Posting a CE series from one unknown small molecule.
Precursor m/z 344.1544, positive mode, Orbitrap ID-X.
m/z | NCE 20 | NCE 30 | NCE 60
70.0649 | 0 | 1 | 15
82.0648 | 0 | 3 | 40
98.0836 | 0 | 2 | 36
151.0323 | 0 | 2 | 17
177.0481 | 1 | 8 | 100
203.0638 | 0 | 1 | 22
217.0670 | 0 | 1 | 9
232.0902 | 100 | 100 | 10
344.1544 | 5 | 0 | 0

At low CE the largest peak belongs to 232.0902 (C12H14N3S+); by high CE, 177.0481 (C9H9N2S+) is largest.
{"adduct": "[M+H]+", "fragments": "232.0902 C12H14N3S+, 203.0638 C11H11N2S+, 177.0481 C9H9N2S+, 151.0323 C7H7N2S+, 98.0836 C5H10N2+, 82.0648 C5H8N+, 70.0649 C4H8N+", "formula": "C17H21N5OS", "smiles": "CC(C)c1noc(CN2CCN(c3nsc4ccccc34)CC2)n1", "name": "3-(4-{[3-(propan-2-yl)-1,2,4-oxadiazol-5-yl]methyl}piperazin-1-yl)-1,2-benzothiazole"}
